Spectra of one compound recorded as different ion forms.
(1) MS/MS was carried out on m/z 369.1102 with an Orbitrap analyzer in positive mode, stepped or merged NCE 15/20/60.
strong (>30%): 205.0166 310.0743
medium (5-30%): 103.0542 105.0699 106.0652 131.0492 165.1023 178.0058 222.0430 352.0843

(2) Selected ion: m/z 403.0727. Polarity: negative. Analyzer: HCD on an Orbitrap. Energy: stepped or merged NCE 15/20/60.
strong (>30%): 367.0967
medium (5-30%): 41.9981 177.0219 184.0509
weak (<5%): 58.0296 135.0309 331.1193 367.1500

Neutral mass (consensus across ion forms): 368.1029 from 369.1102 as [M+H]+, 368.1033 from 403.0727 as [M+Cl]-
Assigned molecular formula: C19H17ClN4O2
What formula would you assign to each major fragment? from the [M+Cl]- precursor, 367.0967 C19H16ClN4O2-; 331.1193 C19H15N4O2-; 184.0509 C10H6N3O-; 177.0219 C9H6ClN2-; 41.9981 CNO-
Annotation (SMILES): NC(=O)CC(NC(=O)c1cn[nH]c1-c1ccccc1Cl)c1ccccc1
